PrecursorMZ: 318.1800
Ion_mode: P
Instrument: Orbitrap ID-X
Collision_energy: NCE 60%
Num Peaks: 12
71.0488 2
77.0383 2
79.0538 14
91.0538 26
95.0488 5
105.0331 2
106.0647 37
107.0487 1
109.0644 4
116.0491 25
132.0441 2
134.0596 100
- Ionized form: [M+H]+
- Suggest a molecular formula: C17H23N3O3
- Predicted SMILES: CNc1ccccc1C(=O)N1CCN(C(=O)C2CCCO2)CC1
